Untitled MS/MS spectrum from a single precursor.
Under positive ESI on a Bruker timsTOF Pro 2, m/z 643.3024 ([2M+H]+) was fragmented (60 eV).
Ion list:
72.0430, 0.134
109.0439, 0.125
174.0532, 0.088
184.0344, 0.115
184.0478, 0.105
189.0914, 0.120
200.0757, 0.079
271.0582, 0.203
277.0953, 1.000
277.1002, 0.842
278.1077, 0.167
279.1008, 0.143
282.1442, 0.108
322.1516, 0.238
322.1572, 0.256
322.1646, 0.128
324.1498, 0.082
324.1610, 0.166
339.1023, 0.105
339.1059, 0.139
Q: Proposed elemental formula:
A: C19H19N3O2
Q: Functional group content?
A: amide, methoxy, benzene ring, pyrazole
Q: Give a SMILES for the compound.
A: COc1ccc(-c2nn(-c3ccccc3)cc2C(=O)N(C)C)cc1
Q: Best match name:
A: 3-(4-methoxyphenyl)-N,N-dimethyl-1-phenyl-1H-pyrazole-4-carboxamide
